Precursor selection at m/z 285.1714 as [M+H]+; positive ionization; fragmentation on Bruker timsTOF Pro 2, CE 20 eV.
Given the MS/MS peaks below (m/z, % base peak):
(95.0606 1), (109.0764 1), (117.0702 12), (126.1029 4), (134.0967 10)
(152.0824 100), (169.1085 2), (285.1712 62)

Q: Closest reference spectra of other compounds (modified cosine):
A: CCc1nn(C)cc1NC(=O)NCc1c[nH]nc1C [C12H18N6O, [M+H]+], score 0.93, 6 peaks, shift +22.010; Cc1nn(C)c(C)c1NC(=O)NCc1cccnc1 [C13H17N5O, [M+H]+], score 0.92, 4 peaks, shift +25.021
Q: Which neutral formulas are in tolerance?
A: C8H22ClFN8 (+0.4 ppm), C16H20N4O (+1.5 ppm), C14H25N2O2P (-4.4 ppm), C9H17FN10 (+6.9 ppm), C12H26ClFN2O2 (-9.0 ppm); 17 CHNOPSFCl formulas within 10 ppm
Q: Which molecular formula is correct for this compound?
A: C16H20N4O
Q: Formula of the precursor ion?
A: C16H21N4O+
Q: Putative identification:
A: 1-(2,3-dihydro-1H-inden-2-yl)-3-(3-ethyl-1-methyl-1H-pyrazol-4-yl)urea
Q: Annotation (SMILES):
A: c12ccccc1CC(NC(=O)Nc1cn(C)nc1CC)C2
